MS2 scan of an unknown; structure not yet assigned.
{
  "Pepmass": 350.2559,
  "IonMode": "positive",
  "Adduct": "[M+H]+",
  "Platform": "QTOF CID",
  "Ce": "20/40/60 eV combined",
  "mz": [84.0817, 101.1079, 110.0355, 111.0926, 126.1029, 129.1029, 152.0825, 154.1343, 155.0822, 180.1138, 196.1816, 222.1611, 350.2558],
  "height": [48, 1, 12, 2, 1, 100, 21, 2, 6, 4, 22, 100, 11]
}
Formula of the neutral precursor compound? C18H31N5O2. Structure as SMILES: C1(=O)NCCCCC1NC(=O)Nc1cnn(CCC(C)C)c1C(C)C. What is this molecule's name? 3-[1-(3-methylbutyl)-5-(propan-2-yl)-1H-pyrazol-4-yl]-1-(2-oxoazepan-3-yl)urea.
